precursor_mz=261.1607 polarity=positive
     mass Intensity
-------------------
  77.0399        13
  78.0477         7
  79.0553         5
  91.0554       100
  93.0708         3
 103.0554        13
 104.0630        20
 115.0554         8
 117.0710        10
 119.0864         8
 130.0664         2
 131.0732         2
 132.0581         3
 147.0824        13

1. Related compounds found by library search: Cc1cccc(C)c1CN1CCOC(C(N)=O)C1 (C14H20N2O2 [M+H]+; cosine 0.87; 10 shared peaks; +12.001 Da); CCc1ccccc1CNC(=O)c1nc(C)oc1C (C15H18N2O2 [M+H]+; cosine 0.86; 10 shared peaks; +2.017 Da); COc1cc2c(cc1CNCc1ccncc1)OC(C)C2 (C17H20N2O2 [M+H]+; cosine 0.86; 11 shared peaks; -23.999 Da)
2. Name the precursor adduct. [M+H]+
3. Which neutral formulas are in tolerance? C15H20N2O2 (+3.6 ppm), C10H21ClN6 (+6.9 ppm), C8H17FN8O (+9.6 ppm); 9 CHNOPSFCl formulas within 10 ppm
4. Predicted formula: C15H20N2O2
5. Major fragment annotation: 147.0824 C10H11O+, 104.0630 C8H8+, 103.0554 C8H7+, 91.0554 C7H7+, 77.0399 C6H5+
6. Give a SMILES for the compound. CC(C)c1ccc(C(=O)NC2CCCNC2=O)cc1
7. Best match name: N-(2-oxopiperidin-3-yl)-4-(propan-2-yl)benzamide
8. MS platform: Bruker timsTOF Pro 2
9. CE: 60 eV
